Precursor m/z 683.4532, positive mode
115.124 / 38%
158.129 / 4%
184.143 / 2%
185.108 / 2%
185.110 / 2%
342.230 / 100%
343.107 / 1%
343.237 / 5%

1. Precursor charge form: [2M+H]+
2. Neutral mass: 341.2216
3. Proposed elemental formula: C19H27N5O
4. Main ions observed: 342.230 C19H28N5O+, 158.129 C7H16N3O+, 115.124 C6H15N2+
5. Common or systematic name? N-[1-(1-benzyl-1H-pyrazol-4-yl)ethyl]-4-ethylpiperazine-1-carboxamide
6. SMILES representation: CCN1CCN(C(=O)NC(C)c2cnn(Cc3ccccc3)c2)CC1
7. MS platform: Bruker timsTOF Pro 2
8. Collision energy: 20 eV
9. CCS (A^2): 260.7
